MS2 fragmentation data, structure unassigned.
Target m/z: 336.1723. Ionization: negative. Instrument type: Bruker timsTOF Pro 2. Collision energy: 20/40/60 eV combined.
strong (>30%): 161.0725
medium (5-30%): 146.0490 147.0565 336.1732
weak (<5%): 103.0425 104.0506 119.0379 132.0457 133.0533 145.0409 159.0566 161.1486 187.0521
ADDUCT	[M-H]-
FORMULA	C20H23N3O2
SMILES	c1cccc(C(NC(=O)Cn2c(C)cc(C)c(C#N)c2=O)C(C)C)c1
NAME	2-(3-cyano-4,6-dimethyl-2-oxo-1,2-dihydropyridin-1-yl)-N-(2-methyl-1-phenylpropyl)acetamide
